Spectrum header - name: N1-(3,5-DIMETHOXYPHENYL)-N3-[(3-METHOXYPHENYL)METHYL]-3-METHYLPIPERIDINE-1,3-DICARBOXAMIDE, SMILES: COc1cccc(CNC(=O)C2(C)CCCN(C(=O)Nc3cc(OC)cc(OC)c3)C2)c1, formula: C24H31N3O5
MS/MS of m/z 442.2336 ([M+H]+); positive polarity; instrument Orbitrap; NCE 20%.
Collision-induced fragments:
98.0960 67
121.0643 999
180.0653 225
261.1588 40
263.1752 699
289.1176 29
289.1546 776
442.2343 118
